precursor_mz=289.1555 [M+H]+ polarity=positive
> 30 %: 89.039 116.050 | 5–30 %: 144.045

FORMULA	C16H20N2O3
SMILES	COC(=O)C(CC(C)C)NC(=O)c1cc2ccccc2[nH]1
INSTRUMENT	Bruker timsTOF Pro 2
COLLISION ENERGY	60 eV
CCS	170.6
